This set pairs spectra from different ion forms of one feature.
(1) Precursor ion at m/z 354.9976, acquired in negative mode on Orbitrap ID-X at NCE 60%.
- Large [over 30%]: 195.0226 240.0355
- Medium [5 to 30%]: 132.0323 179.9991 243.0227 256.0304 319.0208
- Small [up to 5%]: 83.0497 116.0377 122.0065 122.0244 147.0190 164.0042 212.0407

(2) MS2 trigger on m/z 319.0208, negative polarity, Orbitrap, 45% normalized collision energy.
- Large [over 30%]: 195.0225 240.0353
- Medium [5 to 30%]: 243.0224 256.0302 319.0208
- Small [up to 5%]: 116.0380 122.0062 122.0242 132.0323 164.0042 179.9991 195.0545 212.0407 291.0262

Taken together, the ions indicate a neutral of 320.0282 from 354.9976 as [M+Cl]-, 320.0281 from 319.0208 as [M-H]-.
Give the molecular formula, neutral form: C14H12N2O3S2. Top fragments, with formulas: from the [M-H]- precursor, 240.0353 C13H8N2OS-. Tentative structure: CS(=O)(=O)c1ccc(Nc2nc(-c3ccoc3)cs2)cc1.
